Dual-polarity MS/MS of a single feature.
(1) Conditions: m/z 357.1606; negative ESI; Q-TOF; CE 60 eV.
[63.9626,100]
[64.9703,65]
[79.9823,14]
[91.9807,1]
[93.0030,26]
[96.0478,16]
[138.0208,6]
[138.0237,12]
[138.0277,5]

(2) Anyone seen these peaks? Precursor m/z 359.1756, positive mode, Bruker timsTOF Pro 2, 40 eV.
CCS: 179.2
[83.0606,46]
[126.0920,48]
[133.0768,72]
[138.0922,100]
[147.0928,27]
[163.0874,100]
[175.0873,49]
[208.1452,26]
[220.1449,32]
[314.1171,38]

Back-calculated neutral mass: 358.1679 from 357.1606 as [M-H]-; 358.1683 from 359.1756 as [M+H]+.
formula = C15H26N4O4S
fragments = from the [M+H]+ precursor, 175.0873 C10H11N2O+, 163.0874 C9H11N2O+, 138.0922 C8H12NO+, 133.0768 C8H9N2+, 126.0920 C7H12NO+
name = N-{[(2S,3R)-1-ethyl-2-(1-methyl-1H-imidazol-2-yl)-6-oxopiperidin-3-yl]methyl}-2-methoxyethane-1-sulfonamide
smiles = CCN1C(=O)CCC(CNS(=O)(=O)CCOC)C1c1nccn1C
